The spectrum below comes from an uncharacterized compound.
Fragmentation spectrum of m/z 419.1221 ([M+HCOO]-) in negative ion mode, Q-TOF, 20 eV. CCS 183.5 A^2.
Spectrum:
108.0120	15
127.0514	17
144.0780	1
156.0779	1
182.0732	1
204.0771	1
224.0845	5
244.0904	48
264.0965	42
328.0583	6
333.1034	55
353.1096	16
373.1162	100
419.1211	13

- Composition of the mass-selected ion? C13H22F3N4O6S-
- Assigned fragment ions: 373.1162 C12H20F3N4O4S-, 353.1096 C12H19F2N4O4S-, 333.1034 C12H18FN4O4S-, 328.0583 C10H13F3N3O4S-, 264.0965 C10H13F3N3O2-, 244.0904 C10H12F2N3O2-, 127.0514 C5H7N2O2-, 108.0120 C2H6NO2S-
- Losses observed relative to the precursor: CH2O2 (formic acid from the adduct) to 373.1162
- Candidate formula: C12H21F3N4O4S
- Number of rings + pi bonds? 3
- What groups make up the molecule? amide, sulfonamide, urea, pyrrolidine, trifluoromethyl
- Putative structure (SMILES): CC(=O)NCCNC(=O)N1CC(C(F)(F)F)C(S(=O)(=O)N(C)C)C1
